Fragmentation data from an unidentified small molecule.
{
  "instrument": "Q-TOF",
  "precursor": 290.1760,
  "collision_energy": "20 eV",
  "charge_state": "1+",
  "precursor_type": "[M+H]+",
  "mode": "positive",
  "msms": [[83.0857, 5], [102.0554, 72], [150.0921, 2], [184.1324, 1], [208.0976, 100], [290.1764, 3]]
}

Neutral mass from [M+H]+: 290.1760 - 1.0073 = 289.1687 Da.
Candidates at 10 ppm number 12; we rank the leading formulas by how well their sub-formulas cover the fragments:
C10H23N7OS +0.8 ppm, 100%
C17H23NO3 +3.2 ppm, 100%
C11H24N5O2P +6.8 ppm, 100%
Candidate C17H23NO3 preferred (+3.2 ppm, RDBE 7); candidates such as C10H23N7OS achieve the same coverage only with more heteroatom kinds.
Diagnostic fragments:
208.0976 C11H14NO3+, loss of C6H10
102.0554 C4H8NO2+, loss of C13H16O
83.0857 C6H11+, loss of C11H13NO3
Observed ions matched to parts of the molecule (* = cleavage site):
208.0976 *OCC(=O)N1CCOc2ccccc2C1
83.0857 *C1CCCCC1
Answer: 2-(cyclohexyloxy)-1-(2,3,4,5-tetrahydro-1,4-benzoxazepin-4-yl)ethan-1-one; C17H23NO3; O=C(COC1CCCCC1)N1CCOc2ccccc2C1
